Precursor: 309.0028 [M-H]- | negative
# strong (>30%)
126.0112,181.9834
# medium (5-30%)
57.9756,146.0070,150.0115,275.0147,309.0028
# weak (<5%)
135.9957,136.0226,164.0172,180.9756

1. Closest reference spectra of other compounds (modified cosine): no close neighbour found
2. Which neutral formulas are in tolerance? C9H9ClF2N4O2S (-0.7 ppm), C14H12Cl2N2S (+0.8 ppm), C11H7ClN4O5 (-1.4 ppm), C7H13F2O7PS (+4.2 ppm), C10H10ClF2N2O3P (+4.9 ppm); 46 CHNOPSFCl formulas within 5 ppm
3. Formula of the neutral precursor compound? C14H12Cl2N2S
4. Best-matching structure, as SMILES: S=C(NCc1cccc(Cl)c1)Nc1ccc(Cl)cc1
5. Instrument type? Orbitrap ID-X, MSn scans merged into one pseudo-MS2
6. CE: merged NCE 15/20/30/40/60
